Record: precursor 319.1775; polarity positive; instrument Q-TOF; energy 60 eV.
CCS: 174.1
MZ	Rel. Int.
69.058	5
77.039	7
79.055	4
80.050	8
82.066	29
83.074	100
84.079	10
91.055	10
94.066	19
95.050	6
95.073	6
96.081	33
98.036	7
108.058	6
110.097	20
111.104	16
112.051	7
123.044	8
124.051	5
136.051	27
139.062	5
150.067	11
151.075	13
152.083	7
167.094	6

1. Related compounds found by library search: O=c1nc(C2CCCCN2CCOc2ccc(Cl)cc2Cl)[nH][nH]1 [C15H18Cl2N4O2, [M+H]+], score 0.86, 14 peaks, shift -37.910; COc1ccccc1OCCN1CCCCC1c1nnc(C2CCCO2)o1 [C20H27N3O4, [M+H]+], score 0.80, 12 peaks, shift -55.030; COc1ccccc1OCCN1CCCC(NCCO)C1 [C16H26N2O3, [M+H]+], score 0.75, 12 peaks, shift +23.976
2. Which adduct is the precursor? [M+H]+
3. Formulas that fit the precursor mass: C15H27ClN2O3 (-2.5 ppm), C16H22N4O3 (+3.2 ppm), C16H22F4N2 (-5.3 ppm); 24 CHNOPSFCl formulas within 10 ppm
4. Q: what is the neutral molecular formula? C16H22N4O3
5. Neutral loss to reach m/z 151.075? C7H12N4O
6. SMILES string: COc1ccc(OCCN2CCCCC2c2nc(=O)[nH][nH]2)cc1
